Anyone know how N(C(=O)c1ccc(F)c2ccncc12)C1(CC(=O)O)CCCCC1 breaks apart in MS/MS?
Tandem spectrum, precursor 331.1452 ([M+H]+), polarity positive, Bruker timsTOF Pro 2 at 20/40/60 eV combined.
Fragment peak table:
{(331.146) 100 = C18H20FN2O3+ / (271.124) 4 = C16H16FN2O+ / (191.062) 94 = C10H8FN2O+ / (174.036) 47 = C10H5FNO+ / (173.052) 8 = C10H6FN2+ / (172.051) 3 / (148.056) 10 = C9H7FN+ / (146.041) 39 = C9H5FN+ / (126.034) 3 / (123.081) 3 = C8H11O+ / (81.070) 3 = C6H9+}
